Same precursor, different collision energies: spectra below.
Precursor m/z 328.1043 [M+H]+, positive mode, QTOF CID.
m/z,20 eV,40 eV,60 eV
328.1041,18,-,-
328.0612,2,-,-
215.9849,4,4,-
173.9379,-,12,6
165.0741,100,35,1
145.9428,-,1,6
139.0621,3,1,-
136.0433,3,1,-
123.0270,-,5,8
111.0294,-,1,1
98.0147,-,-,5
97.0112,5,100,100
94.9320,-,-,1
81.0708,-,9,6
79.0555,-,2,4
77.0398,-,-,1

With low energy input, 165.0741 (C10H13S+) is the prominent product ion; with high energy input, 97.0112 (C5H5S+) is.
fragments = 165.0741 C10H13S+, 97.0112 C5H5S+
formula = C15H21NO3S2
smiles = CS(=O)(=O)C1CN(C(=O)C2(c3cccs3)CCCCC2)C1
